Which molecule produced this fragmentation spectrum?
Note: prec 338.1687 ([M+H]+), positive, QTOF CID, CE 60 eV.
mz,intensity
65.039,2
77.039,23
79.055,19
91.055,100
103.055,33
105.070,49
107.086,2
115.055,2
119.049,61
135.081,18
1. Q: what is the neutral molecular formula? C17H21F2N3O2
2. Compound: 5-(4,4-difluorocyclohexyl)-N-{[4-(methoxymethyl)phenyl]methyl}-1,3,4-oxadiazol-2-amine
3. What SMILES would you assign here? COCc1ccc(CNc2nnc(C3CCC(F)(F)CC3)o2)cc1
